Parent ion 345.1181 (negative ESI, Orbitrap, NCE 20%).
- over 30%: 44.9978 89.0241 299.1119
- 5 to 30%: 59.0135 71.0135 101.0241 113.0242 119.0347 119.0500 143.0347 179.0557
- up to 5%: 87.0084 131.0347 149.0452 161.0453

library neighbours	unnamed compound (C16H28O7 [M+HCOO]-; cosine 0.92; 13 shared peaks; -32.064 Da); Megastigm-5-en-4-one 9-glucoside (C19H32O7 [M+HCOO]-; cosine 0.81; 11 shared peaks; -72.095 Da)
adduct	[M+HCOO]-
formula	C14H20O7
fragments	299.1119 C14H19O7-; 119.0347 C4H7O4-; 101.0241 C4H5O3-; 89.0241 C3H5O3-; 44.9978 CHO2-
class	Carbohydrates and carbohydrate conjugates
np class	Shikimates and Phenylpropanoids > Phenylethanoids (C6-C2) > Phenylethanoids
smiles	OCC1OC(OCCc2ccc(O)cc2)C(O)C(O)C1O
name	Salidroside
reported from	Rhodiola rosea, Rhodiola sachalinensis and others
